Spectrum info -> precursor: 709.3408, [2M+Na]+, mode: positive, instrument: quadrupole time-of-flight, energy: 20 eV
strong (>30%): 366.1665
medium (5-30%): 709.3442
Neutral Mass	343.1757
Formula	C16H21N7O2
